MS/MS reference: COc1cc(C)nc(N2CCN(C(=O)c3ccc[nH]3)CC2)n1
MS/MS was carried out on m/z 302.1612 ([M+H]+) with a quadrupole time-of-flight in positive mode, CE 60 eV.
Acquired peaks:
83.0607 37 C4H7N2+
94.0290 69 C5H4NO+
109.0764 30 C6H9N2+
110.0603 19
123.0557 50 C6H7N2O+
150.0663 20 C7H8N3O+
151.0746 34
166.0978 100 C8H12N3O+
